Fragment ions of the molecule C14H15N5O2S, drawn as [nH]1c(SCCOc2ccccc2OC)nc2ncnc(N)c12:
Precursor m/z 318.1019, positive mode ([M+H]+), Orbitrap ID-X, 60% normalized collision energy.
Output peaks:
95.0489 129
139.0073 262
140.0151 123
166.0183 635
167.0260 999
168.0339 199
177.0231 185
194.0495 462
